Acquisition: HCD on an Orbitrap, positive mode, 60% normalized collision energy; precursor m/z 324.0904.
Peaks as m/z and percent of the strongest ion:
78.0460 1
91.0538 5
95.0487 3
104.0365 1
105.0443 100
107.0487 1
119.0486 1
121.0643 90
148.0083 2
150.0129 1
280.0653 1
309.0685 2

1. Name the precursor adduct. [M+H]+
2. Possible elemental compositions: C15H15ClFN3O2 (-1.7 ppm), C7H17Cl2F2N7O (-2.6 ppm), C16H13N5OS (-3.0 ppm); 31 CHNOPSFCl formulas within 5 ppm
3. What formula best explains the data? C16H13N5OS
4. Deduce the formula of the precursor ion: C16H14N5OS+
5. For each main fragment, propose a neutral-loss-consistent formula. 121.0643 C8H9O+, 95.0487 C6H7O+, 91.0538 C7H7+
6. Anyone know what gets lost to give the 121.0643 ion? C8H5N5S
7. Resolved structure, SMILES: COc1ccc(Cc2nn3c(-c4cccnc4)nnc3s2)cc1
8. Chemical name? 6-(4-methoxybenzyl)-3-(pyridin-3-yl)[1,2,4]triazolo[3,4-b][1,3,4]thiadiazole
